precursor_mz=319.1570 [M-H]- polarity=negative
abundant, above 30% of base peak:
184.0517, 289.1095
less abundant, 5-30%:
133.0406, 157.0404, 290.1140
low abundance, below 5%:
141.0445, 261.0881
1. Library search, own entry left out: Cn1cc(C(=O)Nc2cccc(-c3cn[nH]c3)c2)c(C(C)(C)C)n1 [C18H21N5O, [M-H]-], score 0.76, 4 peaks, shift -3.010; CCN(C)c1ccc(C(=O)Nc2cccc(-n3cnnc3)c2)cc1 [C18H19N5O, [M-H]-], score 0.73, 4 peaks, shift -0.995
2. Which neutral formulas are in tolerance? C19H20N4O (+1.8 ppm), C16H24N4OS (-8.8 ppm), C10H23F3N4O4 (-8.9 ppm); 30 CHNOPSFCl formulas within 10 ppm
3. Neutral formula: C19H20N4O
4. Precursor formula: C19H19N4O-
5. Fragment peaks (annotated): 289.1095 C17H13N4O-; 184.0517 C10H6N3O-; 141.0445 C9H5N2-
6. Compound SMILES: CCN(C)c1ccc(C(=O)Nc2cccc(-n3ccnc3)c2)cc1
7. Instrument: Bruker timsTOF Pro 2
8. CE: 60 eV
9. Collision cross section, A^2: 189.0
